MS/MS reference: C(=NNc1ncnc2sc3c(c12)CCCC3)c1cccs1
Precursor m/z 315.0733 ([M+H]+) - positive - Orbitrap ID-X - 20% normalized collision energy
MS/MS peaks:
high (30-100%)	315.073 [C15H15N4S2+]
mid (5-30%)	204.059 [C10H10N3S+] / 205.067 [C10H11N3S+]
